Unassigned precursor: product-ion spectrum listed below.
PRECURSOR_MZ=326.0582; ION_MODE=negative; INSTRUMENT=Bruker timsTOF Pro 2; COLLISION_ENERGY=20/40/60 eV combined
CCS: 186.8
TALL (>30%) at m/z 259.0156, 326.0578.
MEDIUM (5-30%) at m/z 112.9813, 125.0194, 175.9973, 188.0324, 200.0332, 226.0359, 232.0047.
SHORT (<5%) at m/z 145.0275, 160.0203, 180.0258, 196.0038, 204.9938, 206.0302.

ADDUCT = [M-H]-
FORMULA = C14H12F3N3OS
SMILES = O=C(NCc1nnc(C2CC2)s1)c1ccc(C(F)F)c(F)c1
